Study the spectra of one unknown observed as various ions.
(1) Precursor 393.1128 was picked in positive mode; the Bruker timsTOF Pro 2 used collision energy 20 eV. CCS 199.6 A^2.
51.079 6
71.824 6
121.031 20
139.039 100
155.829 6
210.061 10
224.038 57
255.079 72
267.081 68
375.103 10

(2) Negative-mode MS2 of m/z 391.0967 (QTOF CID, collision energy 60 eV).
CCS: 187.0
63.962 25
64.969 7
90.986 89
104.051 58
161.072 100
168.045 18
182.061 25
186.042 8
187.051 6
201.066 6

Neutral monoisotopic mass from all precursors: 392.1055 from 393.1128 as [M+H]+, 392.1040 from 391.0967 as [M-H]-.
{"formula": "C18H20N2O6S", "fragments": "from the [M+H]+ precursor, 375.103 C18H19N2O5S+, 267.081 C12H15N2O3S+, 255.079 C11H15N2O3S+, 224.038 C10H10NO3S+, 139.039 C7H7O3+", "smiles": "Cc1oc(CN(C)C(=O)c2cccc(N3CCCS3(=O)=O)c2)cc1C(=O)O"}
